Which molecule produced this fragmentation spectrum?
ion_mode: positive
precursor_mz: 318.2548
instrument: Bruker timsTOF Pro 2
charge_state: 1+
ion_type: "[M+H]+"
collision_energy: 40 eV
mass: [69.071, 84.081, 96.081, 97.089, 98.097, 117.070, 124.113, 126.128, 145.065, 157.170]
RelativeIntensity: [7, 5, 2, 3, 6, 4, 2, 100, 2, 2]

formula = C19H31N3O
smiles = C1C(C)C(N(C)C(=O)CCC(N)c2ccccc2)CCN1CC
